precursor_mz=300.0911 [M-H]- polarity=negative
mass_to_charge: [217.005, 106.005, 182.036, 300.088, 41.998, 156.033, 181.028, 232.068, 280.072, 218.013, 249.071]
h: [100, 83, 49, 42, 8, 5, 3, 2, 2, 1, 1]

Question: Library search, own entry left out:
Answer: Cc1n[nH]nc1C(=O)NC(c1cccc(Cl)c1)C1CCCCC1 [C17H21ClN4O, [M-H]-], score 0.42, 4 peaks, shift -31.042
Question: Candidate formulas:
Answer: C16H16ClN3O (+0.6 ppm), C13H17ClFN3O2 (-3.2 ppm), C10H20FNO6S (-3.9 ppm), C8H14F3N5O4 (-4.7 ppm), C11H16ClF4N3 (+4.9 ppm); 18 CHNOPSFCl formulas within 5 ppm
Question: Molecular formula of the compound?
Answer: C16H16ClN3O
Question: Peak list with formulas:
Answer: 217.005 C10H4ClN3O-, 182.036 C10H4N3O-, 106.005 C4N3O-
Question: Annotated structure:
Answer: N#Cc1nc(-c2ccccc2Cl)oc1NC1CCCCC1
Question: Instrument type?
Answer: Orbitrap ID-X, MSn scans merged into one pseudo-MS2
Question: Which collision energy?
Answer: NCE 20/30/40/60 merged
